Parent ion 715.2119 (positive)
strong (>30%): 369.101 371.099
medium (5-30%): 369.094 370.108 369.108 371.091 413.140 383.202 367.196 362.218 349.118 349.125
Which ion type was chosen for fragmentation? [2M+Na]+. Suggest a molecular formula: C15H23ClN2O3S. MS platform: Bruker timsTOF Pro 2. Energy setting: 20 eV. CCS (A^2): 265.3.
